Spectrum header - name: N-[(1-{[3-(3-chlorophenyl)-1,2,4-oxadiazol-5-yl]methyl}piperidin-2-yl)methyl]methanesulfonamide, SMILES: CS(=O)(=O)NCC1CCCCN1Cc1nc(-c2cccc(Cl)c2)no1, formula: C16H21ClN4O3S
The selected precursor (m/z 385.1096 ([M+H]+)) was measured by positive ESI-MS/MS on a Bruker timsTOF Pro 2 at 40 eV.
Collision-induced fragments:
strong (>30%): 205.101
medium (5-30%): 84.081 [C5H10N+] 122.027 [C3H8NO2S+] 127.124 [C7H15N2+]
weak (<5%): 96.081 [C6H10N+] 98.097 [C6H12N+] 110.097 [C7H12N+] 125.108 [C7H13N2+] 126.115 [C7H14N2+]
CCS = 190.5
